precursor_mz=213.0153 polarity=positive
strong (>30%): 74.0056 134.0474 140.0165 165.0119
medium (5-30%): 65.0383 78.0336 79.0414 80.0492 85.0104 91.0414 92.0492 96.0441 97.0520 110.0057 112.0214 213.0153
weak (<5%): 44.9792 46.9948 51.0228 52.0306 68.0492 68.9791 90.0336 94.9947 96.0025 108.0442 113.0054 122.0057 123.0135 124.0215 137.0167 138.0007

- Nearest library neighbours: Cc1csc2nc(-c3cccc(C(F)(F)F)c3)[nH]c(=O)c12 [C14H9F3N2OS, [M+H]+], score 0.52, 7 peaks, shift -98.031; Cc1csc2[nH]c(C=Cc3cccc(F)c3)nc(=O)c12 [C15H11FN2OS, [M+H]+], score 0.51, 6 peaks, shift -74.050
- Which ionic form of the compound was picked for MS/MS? [M+H]+
- Candidate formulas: C8H8N2OS2 (+1.0 ppm), C10H3F3O2 (-2.3 ppm), C13H2F2O (+3.1 ppm); 9 CHNOPSFCl formulas within 5 ppm
- Identify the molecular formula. C8H8N2OS2
- Annotate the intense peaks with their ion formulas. 165.0119 C7H5N2OS+; 140.0165 C6H6NOS+; 122.0057 C6H4NS+; 112.0214 C5H6NS+; 110.0057 C5H4NS+; 92.0492 C6H6N+; 91.0414 C6H5N+; 74.0056 C2H4NS+
- Compute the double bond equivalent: 6
- Putative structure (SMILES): CSC1=N[S+]([O-])c2ccccc2N1
- MS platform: Orbitrap ID-X
- Energy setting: stepped or merged NCE 20/30/60
